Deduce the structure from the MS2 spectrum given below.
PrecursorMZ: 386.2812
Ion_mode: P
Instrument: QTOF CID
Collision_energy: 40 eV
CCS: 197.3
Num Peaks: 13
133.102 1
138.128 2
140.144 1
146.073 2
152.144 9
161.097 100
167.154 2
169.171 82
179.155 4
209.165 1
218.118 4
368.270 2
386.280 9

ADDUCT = [M+H]+
FORMULA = C23H35N3O2
RDBE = 8
NAME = 4-tert-butyl-N-{2-[3-(1-methylpiperidin-4-yl)pyrrolidin-1-yl]-2-oxoethyl}benzamide
SMILES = CN1CCC(C2CCN(C(=O)CNC(=O)c3ccc(C(C)(C)C)cc3)C2)CC1
